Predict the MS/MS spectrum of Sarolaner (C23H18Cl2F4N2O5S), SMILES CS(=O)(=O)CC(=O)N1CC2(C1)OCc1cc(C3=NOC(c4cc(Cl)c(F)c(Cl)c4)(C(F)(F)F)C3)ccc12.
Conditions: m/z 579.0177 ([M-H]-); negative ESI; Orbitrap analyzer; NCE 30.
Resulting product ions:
93.0010 9 C2H5O2S-
148.0069 100 C4H6NO3S-
270.0065 11
415.0047 8
579.0188 8 C23H17Cl2F4N2O5S-
